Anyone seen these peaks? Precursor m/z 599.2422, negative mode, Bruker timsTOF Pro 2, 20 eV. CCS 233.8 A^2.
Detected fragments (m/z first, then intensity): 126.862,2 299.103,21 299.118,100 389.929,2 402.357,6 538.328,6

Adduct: [2M-H]-
Formula: C14H21ClN2O3
Precursor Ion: C28H41Cl2N4O6-
Rdbe: 5
